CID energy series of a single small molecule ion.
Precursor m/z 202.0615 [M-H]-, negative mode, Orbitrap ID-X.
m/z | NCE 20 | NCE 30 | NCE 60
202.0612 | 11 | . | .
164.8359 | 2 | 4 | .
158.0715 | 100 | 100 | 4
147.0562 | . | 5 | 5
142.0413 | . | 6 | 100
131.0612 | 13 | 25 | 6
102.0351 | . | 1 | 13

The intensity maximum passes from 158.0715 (C9H8N3-) at low energy to 142.0413 (C8H4N3-) at high energy.
Formula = C10H9N3O2
Smiles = O=C(O)CNc1ncnc2ccccc12
